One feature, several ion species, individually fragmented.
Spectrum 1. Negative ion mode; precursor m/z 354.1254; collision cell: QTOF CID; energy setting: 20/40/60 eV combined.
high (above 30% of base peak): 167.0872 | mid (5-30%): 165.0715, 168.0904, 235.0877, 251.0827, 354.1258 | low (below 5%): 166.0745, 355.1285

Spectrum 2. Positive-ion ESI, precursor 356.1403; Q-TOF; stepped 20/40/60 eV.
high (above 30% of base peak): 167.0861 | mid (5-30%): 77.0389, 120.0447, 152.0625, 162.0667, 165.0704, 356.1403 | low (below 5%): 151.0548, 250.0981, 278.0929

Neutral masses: 355.1327 from 354.1254 as [M-H]-; 355.1330 from 356.1403 as [M+H]+.
1. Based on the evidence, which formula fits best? C22H17N3O2
2. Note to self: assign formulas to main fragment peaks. from the [M-H]- precursor, 167.0872 C13H11-, 165.0715 C13H9-
3. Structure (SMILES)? O=C(Nc1nonc1-c1ccccc1)C(c1ccccc1)c1ccccc1
